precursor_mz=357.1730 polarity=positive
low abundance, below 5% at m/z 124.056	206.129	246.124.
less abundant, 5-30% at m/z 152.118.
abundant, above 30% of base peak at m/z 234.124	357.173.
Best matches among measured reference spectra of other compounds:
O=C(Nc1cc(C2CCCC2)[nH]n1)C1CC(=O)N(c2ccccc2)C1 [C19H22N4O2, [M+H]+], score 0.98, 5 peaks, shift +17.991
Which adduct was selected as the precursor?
[M+H]+
Neutral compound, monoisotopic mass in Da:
356.1649
Give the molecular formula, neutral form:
C19H21FN4O2
Compound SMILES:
O=C(Nc1cc(C2CCCC2)[nH]n1)C1CC(=O)N(c2ccccc2F)C1
Which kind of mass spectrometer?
Bruker timsTOF Pro 2
Energy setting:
20 eV
CCS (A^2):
190.6
